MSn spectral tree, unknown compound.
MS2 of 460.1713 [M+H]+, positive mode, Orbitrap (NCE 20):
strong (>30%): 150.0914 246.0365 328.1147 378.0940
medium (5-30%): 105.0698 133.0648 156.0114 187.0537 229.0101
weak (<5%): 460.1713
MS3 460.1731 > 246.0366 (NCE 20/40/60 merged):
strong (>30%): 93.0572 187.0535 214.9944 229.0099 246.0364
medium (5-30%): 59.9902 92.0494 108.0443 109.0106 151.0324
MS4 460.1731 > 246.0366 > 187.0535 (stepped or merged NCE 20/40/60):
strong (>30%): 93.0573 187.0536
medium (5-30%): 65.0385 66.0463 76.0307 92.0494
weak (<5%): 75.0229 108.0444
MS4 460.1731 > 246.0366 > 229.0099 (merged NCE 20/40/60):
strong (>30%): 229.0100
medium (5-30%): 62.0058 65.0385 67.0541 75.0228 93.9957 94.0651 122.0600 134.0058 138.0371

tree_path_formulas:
C23H30N3O3S2+ -(C15H18O)-> C8H12N3O2S2+ -(CHNS)-> C7H11N2O2S+
C23H30N3O3S2+ -(C15H18O)-> C8H12N3O2S2+ -(H3N)-> C8H9N2O2S2+
What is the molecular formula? C23H29N3O3S2. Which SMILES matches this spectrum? CN(C1CCCCC1)S(=O)(=O)c1ccc(NC(=S)NC(=O)CCc2ccccc2)cc1.
